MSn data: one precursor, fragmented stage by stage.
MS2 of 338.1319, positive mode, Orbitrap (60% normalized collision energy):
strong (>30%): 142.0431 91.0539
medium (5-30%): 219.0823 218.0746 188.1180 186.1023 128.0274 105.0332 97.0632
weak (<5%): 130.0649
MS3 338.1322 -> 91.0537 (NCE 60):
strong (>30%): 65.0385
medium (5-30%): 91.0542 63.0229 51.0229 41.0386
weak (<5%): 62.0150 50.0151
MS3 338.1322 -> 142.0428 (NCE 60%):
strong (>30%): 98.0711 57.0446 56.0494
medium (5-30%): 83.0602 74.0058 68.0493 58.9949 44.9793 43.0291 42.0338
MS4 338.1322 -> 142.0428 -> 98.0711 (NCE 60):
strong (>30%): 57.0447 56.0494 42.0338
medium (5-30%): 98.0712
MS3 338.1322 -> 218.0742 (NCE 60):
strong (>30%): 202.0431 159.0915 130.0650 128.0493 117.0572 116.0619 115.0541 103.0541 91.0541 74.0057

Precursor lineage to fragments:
C19H20N3OS+ -(C12H13N3OS)-> C7H7+
C19H20N3OS+ -(C14H12O)-> C5H8N3S+ -(CS)-> C4H8N3+
C19H20N3OS+ -(C8H8O)-> C11H12N3S+
Q: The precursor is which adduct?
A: [M+H]+
Q: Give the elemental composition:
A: C19H19N3OS
Q: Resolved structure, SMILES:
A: Cn1c(CCc2ccccc2)nnc1SCC(=O)c1ccccc1
